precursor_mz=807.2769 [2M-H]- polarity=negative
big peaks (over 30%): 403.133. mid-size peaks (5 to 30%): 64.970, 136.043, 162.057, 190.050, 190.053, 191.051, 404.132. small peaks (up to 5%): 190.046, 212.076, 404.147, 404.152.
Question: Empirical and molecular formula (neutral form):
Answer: C20H24N2O5S
Question: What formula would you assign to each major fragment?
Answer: 403.133 C20H23N2O5S-, 191.051 C14H7O-, 162.057 C9H8NO2-, 136.043 C4H10NO2S-, 64.970 HO2S-
Question: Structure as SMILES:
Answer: CCN(CC)S(=O)(=O)c1cccc(C(=O)NCc2ccc(C(=O)OC)cc2)c1
Question: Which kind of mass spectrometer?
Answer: Bruker timsTOF Pro 2
Question: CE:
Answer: 60 eV
Question: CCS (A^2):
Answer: 276.5
